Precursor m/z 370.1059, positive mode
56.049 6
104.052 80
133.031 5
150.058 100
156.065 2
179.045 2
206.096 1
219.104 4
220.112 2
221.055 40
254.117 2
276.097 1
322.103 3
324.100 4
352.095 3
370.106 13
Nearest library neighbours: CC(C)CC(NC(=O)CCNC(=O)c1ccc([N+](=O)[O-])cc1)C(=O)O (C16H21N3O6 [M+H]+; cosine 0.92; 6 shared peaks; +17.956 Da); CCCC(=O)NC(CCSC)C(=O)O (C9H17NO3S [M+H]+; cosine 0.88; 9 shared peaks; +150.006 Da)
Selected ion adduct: [M+H]+
Based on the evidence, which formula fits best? C15H19N3O6S
Formula, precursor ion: C15H20N3O6S+
Which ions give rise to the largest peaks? 221.055 C10H9N2O4+, 150.058 C5H12NO2S+, 104.052 C4H10NS+
Translate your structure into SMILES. CSCCC(NC(=O)CCNC(=O)c1ccc([N+](=O)[O-])cc1)C(=O)O
MS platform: Orbitrap ID-X
Energy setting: NCE 15
